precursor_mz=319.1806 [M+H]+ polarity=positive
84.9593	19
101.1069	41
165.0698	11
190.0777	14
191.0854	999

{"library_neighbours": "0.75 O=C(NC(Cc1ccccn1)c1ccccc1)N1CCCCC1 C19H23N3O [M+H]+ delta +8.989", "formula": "C21H22N2O", "smiles": "CN1CCN(C(=O)C2c3ccccc3C=Cc3ccccc32)CC1", "instrument": "Orbitrap ID-X", "collision_energy": "NCE 60"}
